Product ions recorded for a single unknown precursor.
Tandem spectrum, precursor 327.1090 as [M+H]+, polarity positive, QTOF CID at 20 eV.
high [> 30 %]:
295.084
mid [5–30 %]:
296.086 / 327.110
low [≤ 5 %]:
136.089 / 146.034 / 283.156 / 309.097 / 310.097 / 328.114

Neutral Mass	326.1015
Precursor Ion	C16H15N4O4+
Fragments	295.084 C15H11N4O3+; 146.034 C7H4N3O+
Neutral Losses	CH4O (methanol) to 295.084
Formula	C16H14N4O4
Rdbe	12
Groups	ester, amide, methoxy, benzene ring, imidazole, pyrimidine
Smiles	COC(=O)c1cc(OC)ccc1NC(=O)c1cn2cccnc2n1
Name	methyl 2-{imidazo[1,2-a]pyrimidine-2-amido}-5-methoxybenzoate
